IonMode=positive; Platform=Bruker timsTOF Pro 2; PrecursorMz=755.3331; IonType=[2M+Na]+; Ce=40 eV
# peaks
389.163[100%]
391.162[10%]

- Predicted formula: C17H26N4O3S
